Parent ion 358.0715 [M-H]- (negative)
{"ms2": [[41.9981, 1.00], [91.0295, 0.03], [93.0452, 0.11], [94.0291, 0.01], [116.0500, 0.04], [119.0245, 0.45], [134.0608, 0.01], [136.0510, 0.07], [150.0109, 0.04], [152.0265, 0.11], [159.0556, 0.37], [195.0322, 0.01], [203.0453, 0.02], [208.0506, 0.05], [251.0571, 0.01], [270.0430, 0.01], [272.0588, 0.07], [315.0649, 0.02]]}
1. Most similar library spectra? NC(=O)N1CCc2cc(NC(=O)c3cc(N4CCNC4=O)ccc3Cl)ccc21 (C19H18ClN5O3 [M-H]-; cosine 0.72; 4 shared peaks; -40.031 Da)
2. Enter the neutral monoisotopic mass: 359.0785
3. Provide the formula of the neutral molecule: C16H14ClN5O3
4. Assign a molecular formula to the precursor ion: C16H13ClN5O3-
5. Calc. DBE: 12
6. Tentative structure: NC(=O)c1ccc(NC(=O)c2ccc(Cl)c(N3CCNC3=O)c2)cn1
7. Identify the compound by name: 5-[4-chloro-3-(2-oxoimidazolidin-1-yl)benzamido]pyridine-2-carboxamide
8. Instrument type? Orbitrap ID-X
9. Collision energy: 60% (normalized)
